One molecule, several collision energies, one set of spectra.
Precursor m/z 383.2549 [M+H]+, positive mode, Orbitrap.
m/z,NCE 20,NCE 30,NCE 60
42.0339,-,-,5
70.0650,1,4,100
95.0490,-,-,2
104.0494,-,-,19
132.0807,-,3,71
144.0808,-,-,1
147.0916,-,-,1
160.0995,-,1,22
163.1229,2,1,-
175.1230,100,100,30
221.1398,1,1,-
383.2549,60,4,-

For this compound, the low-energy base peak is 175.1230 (C11H15N2+) and the high-energy base peak is 70.0650 (C4H8N+).
FORMULA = C21H30N6O
SMILES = Cn1nccc1C1CN(C(=O)CCN2CCN(c3ccccc3)CC2)CC1N
